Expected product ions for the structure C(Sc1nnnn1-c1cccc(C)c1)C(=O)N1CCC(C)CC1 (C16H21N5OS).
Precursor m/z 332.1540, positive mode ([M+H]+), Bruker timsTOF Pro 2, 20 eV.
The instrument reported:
98.0966 30
100.1122 36
126.0916 36
130.0689 408
172.0798 999
174.0757 51
177.0485 26
205.0435 34
261.1421 41
332.1544 43
CCS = 181.7
